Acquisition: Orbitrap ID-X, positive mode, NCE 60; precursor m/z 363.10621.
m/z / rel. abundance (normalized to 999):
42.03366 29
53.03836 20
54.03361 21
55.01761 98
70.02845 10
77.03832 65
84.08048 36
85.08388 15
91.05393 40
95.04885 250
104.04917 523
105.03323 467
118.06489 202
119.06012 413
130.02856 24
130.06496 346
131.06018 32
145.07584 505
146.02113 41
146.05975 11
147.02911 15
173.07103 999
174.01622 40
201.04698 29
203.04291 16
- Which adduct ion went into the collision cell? [M+H]+
- Which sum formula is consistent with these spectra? C17H13F3N4O2
- Identify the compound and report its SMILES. O=C(NCCc1nnc(-c2ccccc2)o1)c1ccnc(C(F)(F)F)c1
